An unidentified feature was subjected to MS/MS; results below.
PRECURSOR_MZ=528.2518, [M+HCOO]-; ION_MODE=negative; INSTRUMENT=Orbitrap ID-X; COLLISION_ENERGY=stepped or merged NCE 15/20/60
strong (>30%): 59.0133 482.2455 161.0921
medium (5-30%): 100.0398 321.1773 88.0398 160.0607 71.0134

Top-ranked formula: C18H37N5O10. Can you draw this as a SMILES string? NCC1OC(OC2C(N)CC(N)C(OC3OC(CO)C(O)C(N)C3O)C2O)C(N)C(O)C1O. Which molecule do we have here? bekanamycin. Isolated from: Streptomyces kanamyceticus.
